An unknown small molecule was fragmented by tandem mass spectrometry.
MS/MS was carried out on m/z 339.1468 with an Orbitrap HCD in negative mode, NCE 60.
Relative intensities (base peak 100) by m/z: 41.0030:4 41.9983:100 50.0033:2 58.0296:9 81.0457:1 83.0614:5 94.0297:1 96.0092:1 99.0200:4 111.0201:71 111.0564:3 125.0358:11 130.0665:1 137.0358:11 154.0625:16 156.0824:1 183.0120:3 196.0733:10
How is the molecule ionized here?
[M-H]-
Neutral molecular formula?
C18H20N4O3
Enter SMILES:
Cc1ccc2[nH]cc(CCC(=O)N3CCN4C(=O)NC(=O)C4C3)c2c1
